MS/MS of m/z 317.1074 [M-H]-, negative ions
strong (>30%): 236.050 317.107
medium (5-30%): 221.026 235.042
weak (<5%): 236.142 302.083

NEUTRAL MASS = 318.1150
CANDIDATE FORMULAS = C15H18N4O2S (-1.2 ppm), C12H16F2N4O4 (+2.2 ppm), C7H17ClF2N8O2 (+4.9 ppm); 58 CHNOPSFCl formulas within 10 ppm
FORMULA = C15H18N4O2S
SMILES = COc1ccc(-c2nnc(SC(C)CCC#N)[nH]2)c(OC)c1
INSTRUMENT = Bruker timsTOF Pro 2
COLLISION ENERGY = 20 eV
CCS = 179.0
